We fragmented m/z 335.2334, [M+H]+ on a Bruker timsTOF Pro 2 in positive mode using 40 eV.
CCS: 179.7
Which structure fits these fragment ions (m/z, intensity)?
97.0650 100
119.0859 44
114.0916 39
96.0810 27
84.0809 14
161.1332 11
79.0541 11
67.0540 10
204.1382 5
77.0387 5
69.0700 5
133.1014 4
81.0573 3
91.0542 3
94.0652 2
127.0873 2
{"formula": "C19H30N2O3", "smiles": "CCc1ccc(C(C)(C)CNC(=O)NCC2(O)CCOCC2)cc1", "name": "3-[2-(4-ethylphenyl)-2-methylpropyl]-1-[(4-hydroxyoxan-4-yl)methyl]urea"}
